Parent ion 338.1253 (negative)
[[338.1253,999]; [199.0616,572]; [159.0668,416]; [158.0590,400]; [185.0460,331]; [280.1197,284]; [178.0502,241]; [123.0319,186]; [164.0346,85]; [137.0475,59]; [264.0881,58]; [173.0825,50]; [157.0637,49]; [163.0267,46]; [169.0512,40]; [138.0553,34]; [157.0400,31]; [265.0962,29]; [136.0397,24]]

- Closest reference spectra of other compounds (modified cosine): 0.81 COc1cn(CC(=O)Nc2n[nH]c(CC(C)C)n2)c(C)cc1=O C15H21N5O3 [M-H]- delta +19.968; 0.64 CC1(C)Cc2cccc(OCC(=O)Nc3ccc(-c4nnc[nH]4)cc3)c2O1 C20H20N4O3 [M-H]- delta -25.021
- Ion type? [M-H]-
- Molecular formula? C17H17N5O3
- Assign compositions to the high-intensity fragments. 280.1197 C15H14N5O-; 264.0881 C14H10N5O-; 199.0616 C10H7N4O-; 185.0460 C9H5N4O-; 178.0502 C9H8NO3-; 164.0346 C8H6NO3-; 159.0668 C8H7N4-; 158.0590 C8H6N4-
- Putative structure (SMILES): COc1cn(CC(=O)Nc2cccc(-c3ncn[nH]3)c2)c(C)cc1=O
- Which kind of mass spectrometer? Orbitrap ID-X
- Energy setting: NCE 20/30/60 merged
